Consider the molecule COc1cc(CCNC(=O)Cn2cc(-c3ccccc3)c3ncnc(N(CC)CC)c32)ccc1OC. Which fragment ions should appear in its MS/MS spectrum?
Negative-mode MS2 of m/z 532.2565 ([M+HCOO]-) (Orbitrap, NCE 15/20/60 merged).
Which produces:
44.998 21
206.071 31 C13H8N3-
208.087 74 C13H10N3-
237.113 22
251.129 8
265.145 100
486.252 89 C28H32N5O3-
